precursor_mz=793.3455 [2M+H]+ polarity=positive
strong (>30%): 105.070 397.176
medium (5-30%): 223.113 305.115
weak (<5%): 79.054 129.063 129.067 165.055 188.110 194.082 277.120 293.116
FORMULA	C22H24N2O5
PRECURSOR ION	C44H49N4O10+
SMILES	Cc1ccc(CN2C(=O)CCC2C(=O)NCc2cccc(OCC(=O)O)c2)cc1
INSTRUMENT	Bruker timsTOF Pro 2
COLLISION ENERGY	20/40/60 eV combined
CCS	274.9
